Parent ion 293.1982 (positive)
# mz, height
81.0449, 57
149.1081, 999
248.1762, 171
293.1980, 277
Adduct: [M+H]+
Formula: C15H24N4O2
Fragments: 248.1762 C14H22N3O+; 149.1081 C9H13N2+; 81.0449 C4H5N2+
Neutral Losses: CH3NO (formamide (or NH3 + CO)) to 248.1762
Smiles: CC1OCCN(Cc2ccn(C3CCCC3)n2)C1C(N)=O
Instrument: Bruker timsTOF Pro 2
Collision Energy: 20 eV
Ccs: 168.1
